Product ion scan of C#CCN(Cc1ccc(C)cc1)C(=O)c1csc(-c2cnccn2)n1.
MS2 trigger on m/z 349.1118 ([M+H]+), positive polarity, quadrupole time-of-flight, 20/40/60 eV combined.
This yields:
moz = [77.0391, 79.0546, 103.0550, 105.0707, 128.0629, 143.0864, 162.0129, 190.0081, 349.1123];
h = [8, 9, 6, 100, 4, 4, 3, 11, 12];
